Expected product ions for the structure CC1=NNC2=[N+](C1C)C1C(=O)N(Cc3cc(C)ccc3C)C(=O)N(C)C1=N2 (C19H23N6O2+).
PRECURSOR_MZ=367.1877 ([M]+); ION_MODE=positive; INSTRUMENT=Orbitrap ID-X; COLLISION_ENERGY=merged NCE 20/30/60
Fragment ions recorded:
119.0854/100 (C9H11+)|261.1094/77 (C11H13N6O2+)
326.1614/49 (C17H20N5O2+)|367.1874/26 (C19H23N6O2+)
123.0550/22 (C6H7N2O+)|95.0600/20 (C5H7N2+)
208.0830/13 (C8H10N5O2+)|83.0237/12 (C3H3N2O+)
91.0539/11 (C7H7+)|165.0771/10 (C7H9N4O+)
220.0831/5 (C9H10N5O2+)|249.1095/5 (C10H13N6O2+)
134.0710/4 (C7H8N3+)|137.0819/4 (C6H9N4+)
117.0696/4 (C9H9+)|141.0656/4
163.0611/3 (C7H7N4O+)|176.0927/3 (C8H10N5+)
135.0663/2 (C6H7N4+)
